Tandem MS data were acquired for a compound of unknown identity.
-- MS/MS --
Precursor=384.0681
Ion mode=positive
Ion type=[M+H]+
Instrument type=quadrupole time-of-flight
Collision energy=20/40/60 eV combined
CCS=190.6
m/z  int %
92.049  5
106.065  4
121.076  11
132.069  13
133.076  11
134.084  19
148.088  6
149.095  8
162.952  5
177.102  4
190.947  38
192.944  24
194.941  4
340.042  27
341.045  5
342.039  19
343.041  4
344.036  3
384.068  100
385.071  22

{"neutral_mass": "383.0604", "precursor_ion": "C17H17Cl2FN3O2+", "fragments": "340.042 C15H13Cl2FN3O+, 190.947 C7H2Cl2FO+, 134.084 C8H10N2+", "formula": "C17H16Cl2FN3O2", "rdbe": "10", "groups": "amide, aniline nitrogen, benzene ring, pyridine, morpholine, aryl fluoride, aryl chloride", "smiles": "O=C(NCc1ccnc(N2CCOCC2)c1)c1cc(F)c(Cl)cc1Cl"}
